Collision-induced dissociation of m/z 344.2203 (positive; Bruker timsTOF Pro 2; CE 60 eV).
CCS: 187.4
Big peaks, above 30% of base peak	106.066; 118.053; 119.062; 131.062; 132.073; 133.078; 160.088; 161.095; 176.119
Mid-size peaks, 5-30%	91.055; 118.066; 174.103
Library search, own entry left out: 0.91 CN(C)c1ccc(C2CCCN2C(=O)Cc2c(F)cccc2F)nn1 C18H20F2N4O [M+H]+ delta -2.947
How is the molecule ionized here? [M+H]+
Best-fit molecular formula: C17H25N7O
Assign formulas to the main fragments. 176.119 C10H14N3+, 160.088 C9H10N3+, 133.078 C8H9N2+, 131.062 C8H7N2+, 118.053 C7H6N2+
Assigned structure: Cc1c(C(=O)N2CCCC2c2ccc(N(C)C)nn2)nnn1C(C)C
Known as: N,N-dimethyl-6-{1-[5-methyl-1-(propan-2-yl)-1H-1,2,3-triazole-4-carbonyl]pyrrolidin-2-yl}pyridazin-3-amine
